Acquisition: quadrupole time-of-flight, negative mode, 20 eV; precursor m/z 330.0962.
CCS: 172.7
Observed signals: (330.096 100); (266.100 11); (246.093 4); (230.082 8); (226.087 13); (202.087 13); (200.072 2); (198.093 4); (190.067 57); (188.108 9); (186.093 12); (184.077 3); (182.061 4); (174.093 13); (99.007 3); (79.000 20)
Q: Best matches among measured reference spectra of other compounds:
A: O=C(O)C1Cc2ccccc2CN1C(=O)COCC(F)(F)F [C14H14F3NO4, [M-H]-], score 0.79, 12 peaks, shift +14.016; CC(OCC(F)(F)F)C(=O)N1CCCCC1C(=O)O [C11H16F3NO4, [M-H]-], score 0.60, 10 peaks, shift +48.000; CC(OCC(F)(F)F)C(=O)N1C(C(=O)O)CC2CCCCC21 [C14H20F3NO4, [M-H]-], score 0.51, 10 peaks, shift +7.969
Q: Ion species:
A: [M-H]-
Q: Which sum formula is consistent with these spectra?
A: C15H16F3NO4
Q: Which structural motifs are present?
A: carboxylic acid, amide, benzene ring, trifluoromethyl
Q: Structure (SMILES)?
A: C1(C(=O)O)Cc2ccccc2CN1C(=O)C(C)OCC(F)(F)F
